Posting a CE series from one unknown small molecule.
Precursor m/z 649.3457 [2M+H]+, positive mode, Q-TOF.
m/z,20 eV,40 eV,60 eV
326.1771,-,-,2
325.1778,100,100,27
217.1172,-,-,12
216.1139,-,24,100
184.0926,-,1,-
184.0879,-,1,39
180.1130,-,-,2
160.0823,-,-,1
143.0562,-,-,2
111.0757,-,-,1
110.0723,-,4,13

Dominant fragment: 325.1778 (C17H21N6O+) at low energy, 216.1139 (C12H14N3O+) at high energy.
fragments	325.1778 C17H21N6O+, 216.1139 C12H14N3O+, 184.0879 C11H10N3+, 110.0723 C5H8N3+
formula	C17H20N6O
smiles	C1C(OC)CC(c2nnc3n2CCC3)N1c1ccc(C)c(C#N)n1
